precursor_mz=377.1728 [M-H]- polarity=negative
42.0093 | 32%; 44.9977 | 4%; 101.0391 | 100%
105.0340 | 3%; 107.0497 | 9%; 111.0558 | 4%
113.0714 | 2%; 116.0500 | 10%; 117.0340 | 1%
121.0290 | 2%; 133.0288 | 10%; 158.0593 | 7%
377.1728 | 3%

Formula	C20H22N6O2
Precursor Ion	C20H21N6O2-
Groups	tertiary amine; carbamate; benzene ring; piperazine
Smiles	O=C(OCc1ccccc1)N1CCN(C(c2ccccc2)c2nn[nH]n2)CC1
Instrument	Orbitrap ID-X
Collision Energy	45% (normalized)
